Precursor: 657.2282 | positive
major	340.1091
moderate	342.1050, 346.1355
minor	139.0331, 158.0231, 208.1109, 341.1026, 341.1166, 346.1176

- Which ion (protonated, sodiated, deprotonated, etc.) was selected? [2M+Na]+
- neutral_monoisotopic_mass: 317.1198
- Assigned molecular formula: C16H19N3O2S
- Which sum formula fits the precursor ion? C32H38N6NaO4S2+
- Structure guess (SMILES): Cc1csc(C2CCCN(C(=O)Cn3ccccc3=O)C2)n1
- Instrument: Bruker timsTOF Pro 2
- CE: 40 eV
- CCS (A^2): 242.6
